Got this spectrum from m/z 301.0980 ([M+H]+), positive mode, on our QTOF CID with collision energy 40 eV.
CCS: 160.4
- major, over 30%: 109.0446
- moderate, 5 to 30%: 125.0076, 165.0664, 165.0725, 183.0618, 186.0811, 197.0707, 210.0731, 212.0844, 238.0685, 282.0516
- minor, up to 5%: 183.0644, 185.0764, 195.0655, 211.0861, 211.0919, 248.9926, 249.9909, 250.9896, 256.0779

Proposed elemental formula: C16H13FN2O3. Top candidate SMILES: Fc1ccc(CNC(=O)Cn2c(=O)oc3ccccc32)cc1.
